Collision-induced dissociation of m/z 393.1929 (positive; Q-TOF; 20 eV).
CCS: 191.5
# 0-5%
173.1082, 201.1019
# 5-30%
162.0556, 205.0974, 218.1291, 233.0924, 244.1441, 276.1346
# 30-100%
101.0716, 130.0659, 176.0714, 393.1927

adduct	[M+H]+
formula	C22H24N4O3
rdbe	13
smiles	CCN(Cc1ccc2[nH]ccc2c1)C(=O)NC(C)c1ccc2c(c1)NC(=O)CO2
